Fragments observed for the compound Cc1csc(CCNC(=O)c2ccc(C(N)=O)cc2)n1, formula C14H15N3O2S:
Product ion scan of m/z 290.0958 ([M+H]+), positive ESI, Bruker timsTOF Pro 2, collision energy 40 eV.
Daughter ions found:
30-100% at m/z 126.0376 [C6H8NS+].
5-30% at m/z 103.0184 [C7H3O+]; 120.0449 [C7H6NO+]; 148.0402 [C8H6NO2+].
0-5% at m/z 73.0110.
Ion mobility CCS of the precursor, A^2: 171.1
